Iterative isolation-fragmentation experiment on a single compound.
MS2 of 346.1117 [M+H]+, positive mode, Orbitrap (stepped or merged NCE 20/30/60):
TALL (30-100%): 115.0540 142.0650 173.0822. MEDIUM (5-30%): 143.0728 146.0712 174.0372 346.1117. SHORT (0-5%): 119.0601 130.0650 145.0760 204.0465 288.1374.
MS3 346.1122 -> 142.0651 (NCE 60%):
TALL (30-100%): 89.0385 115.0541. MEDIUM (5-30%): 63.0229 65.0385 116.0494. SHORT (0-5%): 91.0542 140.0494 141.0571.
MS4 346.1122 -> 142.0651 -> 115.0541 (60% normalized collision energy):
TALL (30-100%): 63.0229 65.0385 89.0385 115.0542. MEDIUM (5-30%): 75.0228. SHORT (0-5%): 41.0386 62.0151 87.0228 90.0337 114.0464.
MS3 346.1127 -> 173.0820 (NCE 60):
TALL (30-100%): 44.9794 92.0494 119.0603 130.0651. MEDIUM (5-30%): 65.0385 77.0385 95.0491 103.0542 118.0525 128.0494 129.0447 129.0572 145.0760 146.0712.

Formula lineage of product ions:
C19H16N5S+ -(C9H8N4S)-> C10H8N+ -(CHN)-> C9H7+
C19H16N5S+ -(C10H7NS)-> C9H9N4+
formula: C19H15N5S
smiles: Cn1c2ccccc2n2c(SCc3cnc4ccccc4c3)nnc12
